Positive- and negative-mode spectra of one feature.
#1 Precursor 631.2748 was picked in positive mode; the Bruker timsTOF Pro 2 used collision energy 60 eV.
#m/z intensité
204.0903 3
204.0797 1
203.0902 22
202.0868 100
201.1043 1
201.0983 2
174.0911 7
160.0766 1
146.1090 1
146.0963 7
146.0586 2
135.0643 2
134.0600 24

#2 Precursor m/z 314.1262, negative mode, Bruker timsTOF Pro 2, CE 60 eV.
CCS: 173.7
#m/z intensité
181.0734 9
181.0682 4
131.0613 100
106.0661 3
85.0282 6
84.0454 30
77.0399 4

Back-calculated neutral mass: 315.1338 from 631.2748 as [2M+H]+, 315.1335 from 314.1262 as [M-H]-.
Anyone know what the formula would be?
C15H17N5O3
Identify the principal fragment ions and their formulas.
from the [2M+H]+ precursor, 202.0868 C12H12NO2+, 174.0911 C11H12NO+, 146.0963 C10H12N+, 134.0600 C8H8NO+
Resolved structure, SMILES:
CN(C(=O)C1CC1)c1ccccc1C(=O)NCc1n[nH]c(=O)[nH]1
State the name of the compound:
2-(N-methylcyclopropaneamido)-N-[(5-oxo-4,5-dihydro-1H-1,2,4-triazol-3-yl)methyl]benzamide
